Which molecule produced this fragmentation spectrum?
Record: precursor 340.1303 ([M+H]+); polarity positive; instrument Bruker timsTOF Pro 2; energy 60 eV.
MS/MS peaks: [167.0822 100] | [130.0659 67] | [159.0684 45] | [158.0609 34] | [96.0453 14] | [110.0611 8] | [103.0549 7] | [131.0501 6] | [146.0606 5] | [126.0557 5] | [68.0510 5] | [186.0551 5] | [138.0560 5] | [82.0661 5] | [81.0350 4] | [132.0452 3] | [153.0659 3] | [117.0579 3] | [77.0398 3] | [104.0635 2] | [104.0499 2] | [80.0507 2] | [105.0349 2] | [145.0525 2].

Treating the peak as [M+H]+ leaves a neutral of 340.1303 - 1.0073 = 339.1230 Da.
10 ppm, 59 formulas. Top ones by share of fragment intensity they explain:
C15H18FN3O5 -0.1 ppm, 98%
C18H17N3O4 +3.3 ppm, 97%
C12H18N7O3P +6.3 ppm, 98%
Fragment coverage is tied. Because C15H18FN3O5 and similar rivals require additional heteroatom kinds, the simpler C18H17N3O4 is chosen (+3.3 ppm; RDBE 12).
Identify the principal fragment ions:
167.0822 C8H11N2O2+, loss of C10H7NO2
159.0684 C10H9NO+, loss of C8H9N2O3
158.0609 C10H8NO+, loss of C8H10N2O3
130.0659 C9H8N+, loss of C9H10N2O4
96.0453 C5H6NO+, loss of C13H12N2O3
Bond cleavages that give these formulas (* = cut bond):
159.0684 *Cn1ccc(=O)c2ccccc21
158.0609 *Cn1ccc(=O)c2ccccc21
The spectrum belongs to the C18H17N3O4 compound CN1C(=O)C2CN(C(=O)Cn3ccc(=O)c4ccccc43)CC2C1=O.
